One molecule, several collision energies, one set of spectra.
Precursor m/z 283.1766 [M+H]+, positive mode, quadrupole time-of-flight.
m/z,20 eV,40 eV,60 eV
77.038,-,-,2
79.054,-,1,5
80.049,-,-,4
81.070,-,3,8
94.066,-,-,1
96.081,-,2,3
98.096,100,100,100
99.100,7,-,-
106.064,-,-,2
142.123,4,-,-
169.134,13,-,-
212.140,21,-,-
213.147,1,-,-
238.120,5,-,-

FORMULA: C13H22N4O3
SMILES: CCNC(=O)N1CCCCCC1c1noc(COC)n1
